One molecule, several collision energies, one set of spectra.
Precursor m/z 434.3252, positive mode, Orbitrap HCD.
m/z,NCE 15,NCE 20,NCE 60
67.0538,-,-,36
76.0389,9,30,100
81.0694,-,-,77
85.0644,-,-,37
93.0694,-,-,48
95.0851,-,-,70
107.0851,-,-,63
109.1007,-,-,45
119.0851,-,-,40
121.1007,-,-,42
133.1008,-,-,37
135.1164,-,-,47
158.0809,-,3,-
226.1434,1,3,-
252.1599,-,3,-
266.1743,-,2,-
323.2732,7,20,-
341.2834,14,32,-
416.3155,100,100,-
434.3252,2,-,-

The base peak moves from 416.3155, C26H42NO3+, at the lowest energy to 76.0389, C2H6NO2+, at the highest.
Q: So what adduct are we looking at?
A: [M+H]+
Q: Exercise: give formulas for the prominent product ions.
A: 416.3155 C26H42NO3+, 341.2834 C24H37O+, 323.2732 C24H35+, 135.1164 C10H15+, 133.1008 C10H13+, 121.1007 C9H13+, 119.0851 C9H11+, 109.1007 C8H13+
Q: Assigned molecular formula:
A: C26H43NO4
Q: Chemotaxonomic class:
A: Steroids and steroid derivatives
Q: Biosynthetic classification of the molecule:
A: Terpenoids > Steroids
Q: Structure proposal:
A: CC(CCC(=O)NCC(=O)O)C1CCC2C3CCC4CC(O)CCC4(C)C3CCC12C
Q: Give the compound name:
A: Glycolithocholic acid
